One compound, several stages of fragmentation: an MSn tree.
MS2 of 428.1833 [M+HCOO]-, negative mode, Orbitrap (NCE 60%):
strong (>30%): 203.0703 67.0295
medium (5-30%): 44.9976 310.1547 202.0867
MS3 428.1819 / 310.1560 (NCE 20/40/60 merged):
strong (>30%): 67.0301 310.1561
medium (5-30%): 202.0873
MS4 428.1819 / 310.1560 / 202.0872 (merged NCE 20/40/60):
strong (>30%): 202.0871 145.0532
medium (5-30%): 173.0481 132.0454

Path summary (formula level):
C22H26N3O6-, minus C4H6O4 gives C18H20N3O2-, minus C6H8N2 gives C12H12NO2-
Suggest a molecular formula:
C21H25N3O4
What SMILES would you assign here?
CCCc1cc(=O)oc2cc(OC(C)C(=O)NCCCn3ccnc3)ccc12
